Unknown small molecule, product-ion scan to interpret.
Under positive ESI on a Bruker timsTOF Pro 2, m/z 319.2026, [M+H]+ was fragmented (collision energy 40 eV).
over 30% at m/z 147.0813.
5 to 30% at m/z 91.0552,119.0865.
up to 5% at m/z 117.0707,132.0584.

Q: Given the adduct [M+H]+, what is the neutral mass? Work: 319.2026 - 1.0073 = 318.1953 Da.
formula_candidates=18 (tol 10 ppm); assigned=C18H26N2O3; error=+3.1 ppm; rdbe=7
Fragment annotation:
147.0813 C10H11O+, loss of C8H16N2O2
119.0865 C9H11+, loss of C9H16N2O3
91.0552 C7H7+, loss of C11H20N2O3; benzyl/tropylium
Spectrum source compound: CCOC(=O)N1CCC(NC(=O)c2ccc(C(C)C)cc2)CC1, C18H26N2O3.
